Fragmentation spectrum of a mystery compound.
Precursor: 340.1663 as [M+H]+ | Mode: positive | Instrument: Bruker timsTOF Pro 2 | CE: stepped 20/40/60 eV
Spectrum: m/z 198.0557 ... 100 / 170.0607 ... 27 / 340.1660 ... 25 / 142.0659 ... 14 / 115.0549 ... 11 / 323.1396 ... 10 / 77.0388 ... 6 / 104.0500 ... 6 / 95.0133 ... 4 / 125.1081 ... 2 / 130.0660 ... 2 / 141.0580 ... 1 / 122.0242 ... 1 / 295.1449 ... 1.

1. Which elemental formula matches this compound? C19H21N3O3
2. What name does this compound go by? 6-methyl-1-(6-phenoxypyridine-3-carbonyl)piperidine-3-carboxamide
3. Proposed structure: CC1CCC(C(N)=O)CN1C(=O)c1ccc(Oc2ccccc2)nc1
